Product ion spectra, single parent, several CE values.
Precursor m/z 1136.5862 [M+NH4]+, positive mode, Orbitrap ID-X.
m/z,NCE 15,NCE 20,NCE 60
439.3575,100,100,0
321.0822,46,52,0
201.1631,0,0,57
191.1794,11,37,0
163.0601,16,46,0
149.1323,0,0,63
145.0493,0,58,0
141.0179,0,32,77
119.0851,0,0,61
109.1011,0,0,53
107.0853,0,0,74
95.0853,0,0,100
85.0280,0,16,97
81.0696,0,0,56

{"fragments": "163.0601 C6H11O5+; 145.0493 C6H9O4+; 141.0179 C6H5O4+; 85.0280 C4H5O2+; 81.0696 C6H9+", "formula": "C54H86O24", "smiles": "C1(OC(=O)C23CCC(C)(C)CC2C2=CCC4C5(C)CCC(OC6OC(C(=O)O)C(OC7OC(CO)C(O)C(O)C7O)C(O)C6OC6OC(CO)C(O)C(O)C6O)C(C)(C)C5CCC4(C)C2(C)CC3)OC(CO)C(O)C(O)C1O"}
